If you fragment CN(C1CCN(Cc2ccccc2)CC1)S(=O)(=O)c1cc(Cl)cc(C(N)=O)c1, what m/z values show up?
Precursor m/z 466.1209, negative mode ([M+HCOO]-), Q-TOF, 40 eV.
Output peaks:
DOMINANT: 174.9625 [C6H4ClO2S-], 267.1167 [C13H19N2O2S-] | INTERMEDIATE: 204.9922, 319.0948, 420.1136 [C20H23ClN3O3S-] | MINOR: 246.9971, 320.1769
Collision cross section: 221.4
